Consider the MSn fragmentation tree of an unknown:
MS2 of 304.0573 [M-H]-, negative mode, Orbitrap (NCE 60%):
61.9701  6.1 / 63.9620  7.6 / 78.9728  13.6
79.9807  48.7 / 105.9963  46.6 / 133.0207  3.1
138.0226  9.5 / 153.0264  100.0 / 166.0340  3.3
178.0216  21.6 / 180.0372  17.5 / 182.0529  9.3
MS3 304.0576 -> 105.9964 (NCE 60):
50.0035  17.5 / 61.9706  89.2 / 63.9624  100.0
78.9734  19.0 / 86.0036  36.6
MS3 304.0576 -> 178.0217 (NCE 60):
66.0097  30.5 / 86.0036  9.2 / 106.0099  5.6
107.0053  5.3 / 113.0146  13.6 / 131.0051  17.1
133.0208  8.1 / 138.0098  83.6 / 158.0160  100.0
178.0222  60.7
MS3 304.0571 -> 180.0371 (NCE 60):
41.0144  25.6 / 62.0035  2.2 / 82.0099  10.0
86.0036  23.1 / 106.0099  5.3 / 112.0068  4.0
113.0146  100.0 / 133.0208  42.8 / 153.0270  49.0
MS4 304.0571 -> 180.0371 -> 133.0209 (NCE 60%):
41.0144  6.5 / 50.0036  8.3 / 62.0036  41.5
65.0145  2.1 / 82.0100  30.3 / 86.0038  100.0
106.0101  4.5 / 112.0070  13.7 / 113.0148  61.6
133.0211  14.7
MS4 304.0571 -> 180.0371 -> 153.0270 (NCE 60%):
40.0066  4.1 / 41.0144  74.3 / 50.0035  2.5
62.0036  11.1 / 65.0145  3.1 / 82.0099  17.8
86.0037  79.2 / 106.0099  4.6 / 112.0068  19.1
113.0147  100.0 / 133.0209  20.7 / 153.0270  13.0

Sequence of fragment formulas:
C11H12F2N3O3S- -(C9H8F2N2O)-> C2H4NO2S-
C11H12F2N3O3S- -(C3H8O3S)-> C8H4F2N3- -(CH2FN)-> C7H2FN2-
C11H12F2N3O3S- -(C3H8O3S)-> C8H4F2N3- -(CHN)-> C7H3F2N2-
FORMULA: C11H13F2N3O3S
SMILES: COCCS(=O)(=O)NCc1nc2c(F)c(F)ccc2[nH]1
NAME: N-[(4,5-difluoro-1H-1,3-benzodiazol-2-yl)methyl]-2-methoxyethane-1-sulfonamide
